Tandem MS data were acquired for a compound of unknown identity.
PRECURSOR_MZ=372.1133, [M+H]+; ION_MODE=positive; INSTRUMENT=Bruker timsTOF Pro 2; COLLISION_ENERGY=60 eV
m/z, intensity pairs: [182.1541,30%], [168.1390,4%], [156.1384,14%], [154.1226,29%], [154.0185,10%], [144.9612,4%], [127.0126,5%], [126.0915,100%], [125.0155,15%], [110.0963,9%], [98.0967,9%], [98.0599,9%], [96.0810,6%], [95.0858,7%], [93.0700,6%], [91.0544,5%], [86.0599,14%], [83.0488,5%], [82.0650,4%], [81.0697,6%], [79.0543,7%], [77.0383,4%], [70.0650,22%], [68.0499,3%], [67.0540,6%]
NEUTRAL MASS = 371.1055
PRECURSOR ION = C18H24Cl2NO3+
FRAGMENTS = 182.1541 C11H20NO+, 154.1226 C9H16NO+, 126.0915 C7H12NO+
DIAGNOSTIC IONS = 125.0155 = chlorobenzyl; 70.0650 = pyrrolinium (proline/pyrrolidine immonium)
FORMULA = C18H23Cl2NO3
RDBE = 7
GROUPS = amide, benzene ring, pyrrolidine, aryl chloride
SMILES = CC(Oc1cc(Cl)cc(Cl)c1)C(=O)N1CCC(C2CCOCC2)C1
NAME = 2-(3,5-dichlorophenoxy)-1-[3-(oxan-4-yl)pyrrolidin-1-yl]propan-1-one
